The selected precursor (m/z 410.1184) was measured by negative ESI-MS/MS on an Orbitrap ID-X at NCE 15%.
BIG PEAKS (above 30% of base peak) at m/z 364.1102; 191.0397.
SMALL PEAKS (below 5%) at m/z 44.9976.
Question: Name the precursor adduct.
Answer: [M+HCOO]-
Question: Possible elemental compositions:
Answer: C12H21ClFN7OS (+0.3 ppm), C20H19N3O2S (+1.1 ppm), C9H19ClF3N7O3 (+3.3 ppm); 50 CHNOPSFCl formulas within 5 ppm
Question: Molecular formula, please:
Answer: C20H19N3O2S
Question: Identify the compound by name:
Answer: N-[4-({[5-(2-METHYLPHENYL)-1,3,4-OXADIAZOL-2-YL]METHYL}SULFANYL)PHENYL]CYCLOPROPANECARBOXAMIDE
Question: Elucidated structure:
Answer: Cc1ccccc1-c1nnc(CSc2ccc(NC(=O)C3CC3)cc2)o1
